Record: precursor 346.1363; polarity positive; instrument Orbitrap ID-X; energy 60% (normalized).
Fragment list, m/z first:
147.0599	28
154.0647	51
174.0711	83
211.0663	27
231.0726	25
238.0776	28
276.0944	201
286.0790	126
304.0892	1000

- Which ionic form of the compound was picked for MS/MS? [M+H]+
- Formula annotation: C18H17F2N3O2
- Functional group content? ester, benzene ring, pyrazole, pyrimidine
- Structure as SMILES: Cc1ccc(-c2cc(C(F)F)n3ncc(C(=O)OC(C)C)c3n2)cc1
